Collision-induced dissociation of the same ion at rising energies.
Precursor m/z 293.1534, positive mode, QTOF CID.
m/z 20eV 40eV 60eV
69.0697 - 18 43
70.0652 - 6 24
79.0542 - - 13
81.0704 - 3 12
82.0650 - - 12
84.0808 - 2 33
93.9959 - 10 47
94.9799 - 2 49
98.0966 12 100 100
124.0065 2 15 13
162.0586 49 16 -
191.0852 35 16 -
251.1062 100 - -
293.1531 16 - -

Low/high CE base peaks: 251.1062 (C9H19N2O4S+) / 98.0966 (C6H12N+).
Question: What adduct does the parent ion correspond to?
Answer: [M+H]+
Question: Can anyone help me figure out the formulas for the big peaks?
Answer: 251.1062 C9H19N2O4S+; 191.0852 C7H15N2O2S+; 162.0586 C6H12NO2S+; 124.0065 C2H6NO3S+; 98.0966 C6H12N+; 93.9959 CH4NO2S+; 84.0808 C5H10N+; 82.0650 C5H8N+
Question: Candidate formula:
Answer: C12H24N2O4S
Question: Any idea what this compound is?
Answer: methyl 2-{[(3-methylpiperidin-1-yl)sulfonyl](propan-2-yl)amino}acetate
Question: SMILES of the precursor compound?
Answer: COC(=O)CN(C(C)C)S(=O)(=O)N1CCCC(C)C1
